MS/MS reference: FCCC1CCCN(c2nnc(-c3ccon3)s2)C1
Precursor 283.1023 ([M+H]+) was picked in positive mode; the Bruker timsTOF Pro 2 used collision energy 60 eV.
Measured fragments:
[71.990,22]; [73.045,6]; [77.039,12]; [79.054,8]; [80.050,7]; [84.986,7]; [91.054,12]; [93.070,12]; [94.017,62]; [95.024,45]; [95.086,21]; [96.985,26]; [98.005,5]; [108.081,8]; [112.993,16]; [122.035,6]; [139.008,10]; [151.992,100]; [169.018,6]; [181.019,46]
Ion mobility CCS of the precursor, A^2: 158.2
